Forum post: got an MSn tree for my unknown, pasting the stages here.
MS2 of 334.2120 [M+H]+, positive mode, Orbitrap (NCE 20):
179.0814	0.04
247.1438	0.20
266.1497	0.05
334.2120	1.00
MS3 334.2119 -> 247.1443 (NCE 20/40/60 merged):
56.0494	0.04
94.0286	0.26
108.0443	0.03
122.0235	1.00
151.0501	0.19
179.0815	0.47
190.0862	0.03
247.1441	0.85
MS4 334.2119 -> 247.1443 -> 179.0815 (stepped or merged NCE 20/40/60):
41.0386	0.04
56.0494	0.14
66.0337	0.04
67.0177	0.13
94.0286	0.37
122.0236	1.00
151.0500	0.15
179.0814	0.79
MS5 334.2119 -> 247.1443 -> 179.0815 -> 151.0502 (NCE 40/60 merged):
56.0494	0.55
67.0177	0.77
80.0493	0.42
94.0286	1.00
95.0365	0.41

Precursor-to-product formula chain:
C18H28N3O3+ -(C4H9NO)-> C14H19N2O2+ -(C5H8)-> C9H11N2O2+ -(C2H4)-> C7H7N2O2+
1. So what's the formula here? C18H27N3O3
2. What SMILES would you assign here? N1(CCCNC(=O)c2ccnc(OC3CCCC3)c2)CCOCC1
